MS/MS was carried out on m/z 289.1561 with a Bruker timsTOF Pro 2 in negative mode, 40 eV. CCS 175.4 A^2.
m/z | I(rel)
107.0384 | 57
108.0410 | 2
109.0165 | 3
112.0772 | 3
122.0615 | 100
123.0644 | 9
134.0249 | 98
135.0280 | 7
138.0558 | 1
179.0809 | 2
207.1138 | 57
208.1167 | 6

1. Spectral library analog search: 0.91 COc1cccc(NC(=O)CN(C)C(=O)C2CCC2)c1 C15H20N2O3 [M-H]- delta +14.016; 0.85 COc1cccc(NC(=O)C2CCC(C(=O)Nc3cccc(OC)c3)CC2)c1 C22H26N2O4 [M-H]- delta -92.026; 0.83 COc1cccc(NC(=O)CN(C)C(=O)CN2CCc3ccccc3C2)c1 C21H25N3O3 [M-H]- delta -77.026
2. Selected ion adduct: [M-H]-
3. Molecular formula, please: C16H22N2O3
4. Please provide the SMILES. CCN(CC(=O)Nc1cccc(OC)c1)C(=O)C1CCC1
